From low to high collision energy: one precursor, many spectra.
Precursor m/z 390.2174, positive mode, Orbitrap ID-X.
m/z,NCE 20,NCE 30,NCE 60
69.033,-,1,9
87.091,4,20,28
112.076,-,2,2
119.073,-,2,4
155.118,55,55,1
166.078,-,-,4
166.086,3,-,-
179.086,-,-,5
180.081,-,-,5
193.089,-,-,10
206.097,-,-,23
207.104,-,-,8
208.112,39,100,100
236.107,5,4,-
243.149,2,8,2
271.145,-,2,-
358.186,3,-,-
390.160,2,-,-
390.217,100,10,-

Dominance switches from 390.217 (C24H28N3O2+) to 208.112 (C15H14N+) across the collision energy range.
{"adduct": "[M+H]+", "fragments": "208.112 C15H14N+, 206.097 C15H12N+, 193.089 C14H11N+, 155.118 C8H15N2O+, 87.091 C4H11N2+", "formula": "C24H27N3O2", "smiles": "O=C(C1CC1)N1CCN(C(=O)C(c2ccccc2)N2CCc3ccccc32)CC1"}
